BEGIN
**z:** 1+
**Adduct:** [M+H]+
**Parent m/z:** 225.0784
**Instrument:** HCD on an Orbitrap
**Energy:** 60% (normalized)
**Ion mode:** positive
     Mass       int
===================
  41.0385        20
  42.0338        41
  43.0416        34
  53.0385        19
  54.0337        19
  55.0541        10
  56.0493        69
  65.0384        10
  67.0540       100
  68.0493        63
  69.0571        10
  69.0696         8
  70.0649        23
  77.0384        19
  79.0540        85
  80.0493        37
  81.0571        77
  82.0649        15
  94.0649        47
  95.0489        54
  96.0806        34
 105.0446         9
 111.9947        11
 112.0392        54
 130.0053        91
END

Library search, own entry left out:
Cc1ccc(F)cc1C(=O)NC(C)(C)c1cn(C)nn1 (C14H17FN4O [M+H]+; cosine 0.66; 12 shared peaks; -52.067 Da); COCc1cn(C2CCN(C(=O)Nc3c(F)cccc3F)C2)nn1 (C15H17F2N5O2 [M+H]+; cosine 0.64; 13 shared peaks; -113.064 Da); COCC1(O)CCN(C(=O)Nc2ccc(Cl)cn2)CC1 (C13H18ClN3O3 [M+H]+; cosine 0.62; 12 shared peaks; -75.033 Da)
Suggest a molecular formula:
C11H13ClN2O
Identify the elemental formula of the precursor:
C11H14ClN2O+
Neutral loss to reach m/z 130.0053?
C6H9N
Functional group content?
secondary amine, pyridine, piperidine, pyrrolidine, aryl chloride
Name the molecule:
Ropanicant
Structure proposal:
Clc1ccc(OCC2CC3CC3N2)cn1
